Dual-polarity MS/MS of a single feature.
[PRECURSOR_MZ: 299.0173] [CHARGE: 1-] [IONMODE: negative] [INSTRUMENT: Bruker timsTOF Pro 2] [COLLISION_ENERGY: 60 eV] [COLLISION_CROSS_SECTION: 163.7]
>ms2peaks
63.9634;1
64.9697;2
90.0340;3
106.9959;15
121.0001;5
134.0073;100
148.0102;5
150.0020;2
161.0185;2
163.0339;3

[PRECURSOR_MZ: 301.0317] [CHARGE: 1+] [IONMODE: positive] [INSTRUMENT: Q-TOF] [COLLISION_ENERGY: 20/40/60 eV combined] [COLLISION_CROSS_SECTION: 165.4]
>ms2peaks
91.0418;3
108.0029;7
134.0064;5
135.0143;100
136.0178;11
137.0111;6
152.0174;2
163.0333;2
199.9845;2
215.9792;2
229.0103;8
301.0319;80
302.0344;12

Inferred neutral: 300.0246 from 299.0173 as [M-H]-, 300.0244 from 301.0317 as [M+H]+
FORMULA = C11H12N2O4S2
FRAGMENTS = from the [M-H]- precursor, 134.0073 C7H4NS-
SMILES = O=S(=O)(c1ccc2ncsc2c1)N(C)C(C)C(=O)O
